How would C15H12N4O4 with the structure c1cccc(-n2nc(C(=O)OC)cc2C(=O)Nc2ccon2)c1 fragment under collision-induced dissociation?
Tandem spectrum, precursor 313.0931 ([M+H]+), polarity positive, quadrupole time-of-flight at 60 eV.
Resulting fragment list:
69.9925[6]
77.0386[36] = C6H5+
83.0243[8] = C3H3N2O+
89.0389[63]
90.0342[3]
102.0341[7]
104.0262[3]
104.0499[3]
111.0197[58] = C4H3N2O2+
114.0346[10]
115.0422[19]
116.0501[100]
141.0457[6] = C9H5N2+
142.0532[83] = C9H6N2+
156.0551[3] = C9H6N3+
171.0558[14] = C10H7N2O+
